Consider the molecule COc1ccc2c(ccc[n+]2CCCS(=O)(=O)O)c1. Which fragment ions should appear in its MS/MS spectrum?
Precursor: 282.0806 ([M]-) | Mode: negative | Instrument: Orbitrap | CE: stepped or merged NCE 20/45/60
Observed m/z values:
[79.9569,18]
[80.9647,5]
[93.9726,62]
[122.0039,15]
[144.0451,35]
[145.0529,8]
[267.0560,13]
[282.0794,100]
